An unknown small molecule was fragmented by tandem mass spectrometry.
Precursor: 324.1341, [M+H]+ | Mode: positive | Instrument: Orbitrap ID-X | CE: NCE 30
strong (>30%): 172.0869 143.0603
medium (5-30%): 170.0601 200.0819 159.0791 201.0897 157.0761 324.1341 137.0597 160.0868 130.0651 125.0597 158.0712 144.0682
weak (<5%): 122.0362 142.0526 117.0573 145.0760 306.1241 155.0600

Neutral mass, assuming [M+H]+: 324.1341 - 1.0073 = 323.1268 Da.
Formula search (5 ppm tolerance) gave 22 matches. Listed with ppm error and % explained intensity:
C18H17N3O3 -0.5 ppm, 99%
C12H18N7O2P +2.7 ppm, 99%
C15H18FN3O4 -4.1 ppm, 99%
C11H14FN9O2 +4.3 ppm, 99%
Tie-break: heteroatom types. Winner C18H17N3O3 (-0.5 ppm, RDBE 12); runner-up C12H18N7O2P needs more element kinds.
Which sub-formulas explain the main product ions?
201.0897 C11H11N3O+, loss of C7H7O2
200.0819 C11H10N3O+, loss of C7H8O2
172.0869 C10H10N3+, loss of C8H8O3
160.0868 C9H10N3+, loss of C9H8O3
159.0791 C9H9N3+, loss of C9H9O3
143.0603 C9H7N2+, loss of C9H11NO3
137.0597 C8H9O2+, loss of C10H9N3O
Annotation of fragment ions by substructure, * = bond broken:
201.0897 *CC(=O)NN=Cc1c[nH]c2ccccc12
200.0819 *CC(=O)NN=Cc1c[nH]c2ccccc12
160.0868 *NN=Cc1c[nH]c2ccccc12
159.0791 *NN=Cc1c[nH]c2ccccc12
Assigned: N'-[(E)-1H-indol-3-ylmethylidene]-2-(2-methoxyphenoxy)acetohydrazide / C18H17N3O3 / COc1ccccc1OCC(=O)NN=Cc1c[nH]c2ccccc12
